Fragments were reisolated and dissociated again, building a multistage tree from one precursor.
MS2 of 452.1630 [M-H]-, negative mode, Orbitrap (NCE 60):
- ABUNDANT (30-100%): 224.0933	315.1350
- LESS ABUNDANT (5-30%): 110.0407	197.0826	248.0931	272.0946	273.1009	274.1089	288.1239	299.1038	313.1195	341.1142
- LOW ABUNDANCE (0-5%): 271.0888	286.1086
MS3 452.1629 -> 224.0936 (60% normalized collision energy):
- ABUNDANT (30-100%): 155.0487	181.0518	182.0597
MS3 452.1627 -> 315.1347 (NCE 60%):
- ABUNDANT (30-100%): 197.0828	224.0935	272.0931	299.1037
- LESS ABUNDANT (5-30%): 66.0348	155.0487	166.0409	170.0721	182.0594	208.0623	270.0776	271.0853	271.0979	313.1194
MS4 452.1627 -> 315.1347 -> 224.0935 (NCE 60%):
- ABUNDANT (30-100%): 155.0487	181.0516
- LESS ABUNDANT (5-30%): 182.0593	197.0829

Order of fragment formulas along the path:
C25H19FN7O- -(C13H9FN2O)-> C12H10N5-
C25H19FN7O- -(C7H4FNO)-> C18H15N6- -(C6H5N)-> C12H10N5-
formula: C25H20FN7O
smiles: Cn1cc(-c2ccc3c(Nc4cccc(NC(=O)Nc5cccc(F)c5)c4)ncnc3c2)cn1
name: SP-96
